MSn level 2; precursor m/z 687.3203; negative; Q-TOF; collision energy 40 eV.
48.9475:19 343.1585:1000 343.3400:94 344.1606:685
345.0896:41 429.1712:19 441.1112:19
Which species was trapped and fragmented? [2M-H]-
Empirical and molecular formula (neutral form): C18H21FN4O2
Any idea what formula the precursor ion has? C36H41F2N8O4-
